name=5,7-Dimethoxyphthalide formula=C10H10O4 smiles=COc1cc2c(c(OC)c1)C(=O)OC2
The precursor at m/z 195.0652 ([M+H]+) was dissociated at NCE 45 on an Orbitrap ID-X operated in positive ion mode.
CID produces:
strong (>30%): 79.0537 109.0643
medium (5-30%): 81.0694 91.0538 94.0409 95.0487 119.0486 121.0644 124.0515 135.0436 137.0593 139.0750 151.0386 165.0543 195.0650
weak (<5%): 108.0565
